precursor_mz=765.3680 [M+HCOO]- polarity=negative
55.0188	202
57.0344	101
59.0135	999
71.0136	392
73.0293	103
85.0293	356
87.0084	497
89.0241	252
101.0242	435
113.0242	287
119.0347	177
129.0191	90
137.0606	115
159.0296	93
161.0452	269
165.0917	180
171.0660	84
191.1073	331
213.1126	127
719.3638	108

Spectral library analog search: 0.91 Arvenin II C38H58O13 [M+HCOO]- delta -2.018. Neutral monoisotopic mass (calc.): 720.3721. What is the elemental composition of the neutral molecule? C38H56O13. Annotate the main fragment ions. 101.0242 C4H5O3-; 87.0084 C3H3O3-; 59.0135 C2H3O2-. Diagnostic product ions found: 113.0242 = hexuronic-acid or hexose ring fragment; 59.0135 = acetate or sugar cross-ring ion. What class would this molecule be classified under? Lipids and lipid-like molecules > Steroids and steroid derivatives > Steroidal glycosides. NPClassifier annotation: Terpenoids; Triterpenoids; Cucurbitane triterpenoids. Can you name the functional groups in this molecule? ester, ketone, alcohol, glycoside, steroid-type tetracycle. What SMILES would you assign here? CC(=O)OC(C)(C)C=CC(=O)C(C)(O)C1C(O)CC2(C)C3CC=C4C(CC(OC5OC(CO)C(O)C(O)C5O)C(=O)C4(C)C)C3(C)C(=O)CC12C. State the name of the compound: Arvenin I. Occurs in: Citrullus colocynthis, Iberis umbellata. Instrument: Orbitrap ID-X, MSn scans merged into one pseudo-MS2. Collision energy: stepped or merged NCE 20/30/40/60.
